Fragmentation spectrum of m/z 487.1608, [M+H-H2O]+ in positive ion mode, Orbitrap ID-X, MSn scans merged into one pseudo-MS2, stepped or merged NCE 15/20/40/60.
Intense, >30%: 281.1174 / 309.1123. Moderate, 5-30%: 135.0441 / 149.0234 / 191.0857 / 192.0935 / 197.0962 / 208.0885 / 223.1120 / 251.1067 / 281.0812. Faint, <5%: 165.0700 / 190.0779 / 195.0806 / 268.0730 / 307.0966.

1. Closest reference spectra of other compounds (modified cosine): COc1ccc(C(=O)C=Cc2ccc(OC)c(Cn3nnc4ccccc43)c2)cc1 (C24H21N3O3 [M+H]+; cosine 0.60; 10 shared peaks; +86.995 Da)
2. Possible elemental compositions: C25H28O11 (+1.8 ppm), C23H24F3N6O2P (-1.9 ppm), C19H26F6N4O3S (+2.2 ppm); 217 CHNOPSFCl formulas within 5 ppm
3. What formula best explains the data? C25H28O11
4. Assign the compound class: 2-arylbenzofuran flavonoids
5. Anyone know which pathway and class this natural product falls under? Shikimates and Phenylpropanoids / Lignans
6. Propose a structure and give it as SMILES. COc1cc(C(O)CCOC2OC(CO)C(O)C(O)C2O)cc2cc(-c3ccc4c(c3)OCO4)oc12
7. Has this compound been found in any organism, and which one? Styrax obassis
